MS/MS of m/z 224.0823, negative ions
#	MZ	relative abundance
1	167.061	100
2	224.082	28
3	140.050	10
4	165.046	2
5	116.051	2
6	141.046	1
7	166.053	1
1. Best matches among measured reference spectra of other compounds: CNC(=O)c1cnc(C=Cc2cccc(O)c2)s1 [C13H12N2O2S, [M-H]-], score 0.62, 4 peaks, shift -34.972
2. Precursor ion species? [M-H]-
3. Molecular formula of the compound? C13H11N3O
4. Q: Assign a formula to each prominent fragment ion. 167.061 C11H7N2-
5. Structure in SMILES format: CNC(=O)c1cc2c(cn1)[nH]c1ccccc12
6. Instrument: Orbitrap ID-X, MSn scans merged into one pseudo-MS2
7. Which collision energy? merged NCE 20/40/45/60
